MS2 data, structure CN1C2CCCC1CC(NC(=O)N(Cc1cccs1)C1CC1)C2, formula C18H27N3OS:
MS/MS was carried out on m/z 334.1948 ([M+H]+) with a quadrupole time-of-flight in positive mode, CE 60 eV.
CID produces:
70.065: 175 <C4H8N+>; 79.054: 356 <C6H7+>; 81.070: 177 <C6H9+>; 91.054: 83 <C7H7+>; 96.081: 105 <C6H10N+>; 97.011: 529 <C5H5S+>; 138.128: 142 <C9H16N+>; 181.134: 999 <C10H17N2O+>
Collision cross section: 186.7
